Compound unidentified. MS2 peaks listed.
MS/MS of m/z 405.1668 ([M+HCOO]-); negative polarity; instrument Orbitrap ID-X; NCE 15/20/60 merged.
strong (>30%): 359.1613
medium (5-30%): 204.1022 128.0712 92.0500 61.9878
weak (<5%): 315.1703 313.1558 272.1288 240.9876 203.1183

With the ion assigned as [M+HCOO]-, the free molecule has mass 405.1668 - 44.9982 = 360.1686.
Elemental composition C19H24N2O5 (+0.2 ppm, RDBE 9), picked from 35 formulas within 5 ppm.
Fragment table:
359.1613 C19H23N2O5-, loss of formic acid from the adduct (CH2O2)
204.1022 C12H14NO2-, loss of C8H11NO5
128.0712 C6H10NO2-, loss of C14H15NO5
92.0500 C6H6N-, loss of C14H19NO7
Identified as 1-[4-(oxane-3-amido)benzoyl]piperidine-4-carboxylic acid (C19H24N2O5); SMILES: O=C(O)C1CCN(C(=O)c2ccc(NC(=O)C3CCCOC3)cc2)CC1
